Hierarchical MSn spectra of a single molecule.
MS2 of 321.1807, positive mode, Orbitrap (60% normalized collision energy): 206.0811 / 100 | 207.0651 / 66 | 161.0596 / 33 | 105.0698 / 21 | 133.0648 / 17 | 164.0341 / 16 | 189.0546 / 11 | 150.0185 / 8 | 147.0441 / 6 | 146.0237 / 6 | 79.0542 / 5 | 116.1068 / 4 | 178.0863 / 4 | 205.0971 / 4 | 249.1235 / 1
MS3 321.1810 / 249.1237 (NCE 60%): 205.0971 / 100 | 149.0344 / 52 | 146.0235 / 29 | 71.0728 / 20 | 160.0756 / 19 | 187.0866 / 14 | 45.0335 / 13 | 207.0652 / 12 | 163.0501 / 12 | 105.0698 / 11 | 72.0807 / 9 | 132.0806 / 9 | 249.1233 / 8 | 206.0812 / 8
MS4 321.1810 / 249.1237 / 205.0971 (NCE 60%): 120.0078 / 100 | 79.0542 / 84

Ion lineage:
C17H25N2O4+, minus C4H8O gives C13H17N2O3+, minus C2H4O gives C11H13N2O2+
- Note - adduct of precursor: [M+H]+
- What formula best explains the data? C17H24N2O4
- Best-matching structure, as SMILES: CC1CCOCCN1C(=O)c1coc2c1C(=O)NCC(C)(C)C2
